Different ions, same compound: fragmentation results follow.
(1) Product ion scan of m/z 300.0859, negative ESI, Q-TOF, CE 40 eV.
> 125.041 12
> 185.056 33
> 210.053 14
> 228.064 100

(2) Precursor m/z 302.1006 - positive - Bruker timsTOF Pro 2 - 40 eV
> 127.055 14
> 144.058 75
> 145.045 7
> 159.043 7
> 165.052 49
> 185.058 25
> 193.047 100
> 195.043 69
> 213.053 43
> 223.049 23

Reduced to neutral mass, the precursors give 301.0932 from 300.0859 as [M-H]-; 301.0933 from 302.1006 as [M+H]+.
Top-ranked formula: C14H14F3NO3. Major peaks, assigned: from the [M-H]- precursor, 228.064 C11H9F3NO-, 210.053 C11H7F3N-. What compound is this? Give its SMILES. O=C(O)CCNC(=O)C1CC1c1cccc(C(F)(F)F)c1.
